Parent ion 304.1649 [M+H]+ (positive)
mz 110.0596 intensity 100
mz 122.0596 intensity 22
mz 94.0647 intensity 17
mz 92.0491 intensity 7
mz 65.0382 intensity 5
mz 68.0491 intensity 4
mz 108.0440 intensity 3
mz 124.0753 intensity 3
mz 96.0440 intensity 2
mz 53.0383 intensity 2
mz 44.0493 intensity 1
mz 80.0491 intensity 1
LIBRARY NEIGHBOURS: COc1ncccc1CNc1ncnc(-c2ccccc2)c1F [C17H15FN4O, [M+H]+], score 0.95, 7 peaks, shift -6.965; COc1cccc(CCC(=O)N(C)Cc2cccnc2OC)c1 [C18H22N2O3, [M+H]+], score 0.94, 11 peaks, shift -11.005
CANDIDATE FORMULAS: C13H25ClF3NO (-0.2 ppm), C12H25F3NO2P (+0.4 ppm), C14H23F2N3S (-1.5 ppm), C16H21N3O3 (-2.2 ppm), C16H24ClF2N (+3.6 ppm); 11 CHNOPSFCl formulas within 5 ppm
FORMULA: C16H21N3O3
FRAGMENTS: 122.0596 C7H8NO+, 110.0596 C6H8NO+, 94.0647 C6H8N+, 92.0491 C6H6N+, 68.0491 C4H6N+
SMILES: COc1ncccc1CN(C)C(=O)CCc1c(C)noc1C
NAME: 3-(3,5-DIMETHYL-1,2-OXAZOL-4-YL)-N-[(2-METHOXYPYRIDIN-3-YL)METHYL]-N-METHYLPROPANAMIDE
INSTRUMENT: Orbitrap ID-X
COLLISION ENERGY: NCE 60%
